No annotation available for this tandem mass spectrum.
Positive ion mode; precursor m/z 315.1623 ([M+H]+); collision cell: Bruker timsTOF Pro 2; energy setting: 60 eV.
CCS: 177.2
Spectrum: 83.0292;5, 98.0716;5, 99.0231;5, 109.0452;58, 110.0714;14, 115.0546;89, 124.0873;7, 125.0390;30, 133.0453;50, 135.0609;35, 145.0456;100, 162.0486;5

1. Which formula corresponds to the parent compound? C17H19FN4O
2. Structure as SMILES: C(=O)(C1CC1c1cccc(F)c1)N1CCn2c(CC)nnc2C1
